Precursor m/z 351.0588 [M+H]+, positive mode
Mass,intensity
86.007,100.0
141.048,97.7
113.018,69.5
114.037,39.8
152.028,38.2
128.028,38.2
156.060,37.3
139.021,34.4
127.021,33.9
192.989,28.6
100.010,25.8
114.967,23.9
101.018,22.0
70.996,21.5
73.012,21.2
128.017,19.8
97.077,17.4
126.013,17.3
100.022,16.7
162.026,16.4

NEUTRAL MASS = 350.0507
FORMULA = C14H14N4O3S2
SMILES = CCN(C(C)=O)c1nc(Cn2nc(-c3cccs3)oc2=O)cs1
NAME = N-ethyl-N-(4-{[2-oxo-5-(thiophen-2-yl)-2,3-dihydro-1,3,4-oxadiazol-3-yl]methyl}-1,3-thiazol-2-yl)acetamide
INSTRUMENT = Bruker timsTOF Pro 2
COLLISION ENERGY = 60 eV
CCS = 177.7
